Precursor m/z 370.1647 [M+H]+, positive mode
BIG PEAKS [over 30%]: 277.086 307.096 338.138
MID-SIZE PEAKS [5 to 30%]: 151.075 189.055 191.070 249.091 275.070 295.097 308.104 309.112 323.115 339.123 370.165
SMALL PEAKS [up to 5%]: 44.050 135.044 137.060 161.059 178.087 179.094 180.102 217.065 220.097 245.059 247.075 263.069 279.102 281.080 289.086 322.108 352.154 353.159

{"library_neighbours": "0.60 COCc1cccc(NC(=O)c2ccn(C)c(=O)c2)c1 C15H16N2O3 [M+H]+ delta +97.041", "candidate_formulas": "C21H23NO5 (-0.5 ppm), C9H23F4N7O2S (+1.1 ppm), C16H26F3NO3S (-3.0 ppm), C22H19N5O (-4.2 ppm), C10H25ClN9O2P (+4.6 ppm); 32 CHNOPSFCl formulas within 5 ppm", "formula": "C21H23NO5", "precursor_ion": "C21H24NO5+", "fragments": "339.123 C20H19O5+, 338.138 C20H20NO4+, 323.115 C19H17NO4+, 308.104 C19H16O4+, 307.096 C19H15O4+, 277.086 C18H13O3+, 249.091 C17H13O2+, 191.070 C11H11O3+", "neutral_losses": "CH5N (methylamine) to 339.123, CH4O (methanol) to 338.138", "class": "Organoheterocyclic compounds > Benzazepines", "smiles": "COc1cc2c(cc1O)C1(OC)Cc3ccc4c(c3C1N(C)CC2)OCO4", "name": "Fumaritridine", "reported_from": "Fumaria rostellata", "instrument": "Orbitrap ID-X", "collision_energy": "30% (normalized)"}
